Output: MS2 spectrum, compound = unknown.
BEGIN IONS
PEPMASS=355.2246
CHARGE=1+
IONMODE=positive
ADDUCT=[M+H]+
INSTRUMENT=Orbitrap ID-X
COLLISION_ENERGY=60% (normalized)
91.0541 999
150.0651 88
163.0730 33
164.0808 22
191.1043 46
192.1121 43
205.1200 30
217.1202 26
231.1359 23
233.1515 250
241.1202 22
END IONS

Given [M+H]+, one obtains M = 355.2246 - 1.0073 = 354.2173 Da.
For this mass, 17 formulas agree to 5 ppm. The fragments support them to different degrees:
C21H29F3O +0.8 ppm, 100%
C19H26N6O +1.5 ppm, 100%
C16H27FN6O2 -1.8 ppm, 98%
C17H31N4O2P -3.2 ppm, 85%
Fragment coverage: C19H26N6O equals C21H29F3O. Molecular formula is C19H26N6O (+1.5 ppm, RDBE 10).
Fragment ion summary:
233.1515 C11H17N6+, loss of C8H10O
191.1043 C8H11N6+, loss of C11H16O
91.0541 C7H7+, loss of C12H20N6O; benzyl/tropylium
Annotation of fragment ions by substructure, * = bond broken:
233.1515 *Nc1nc(NC(*)CC)nc2c1ncn2CCC
191.1043 *Nc1nc(N*)c2ncn(CCC)c2n1
91.0541 *Cc1ccccc1
Thus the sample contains Ca2+ channel agonist 1 (C19H26N6O), drawn as CCCn1cnc2c(NCc3ccccc3)nc(NC(CC)CO)nc21.
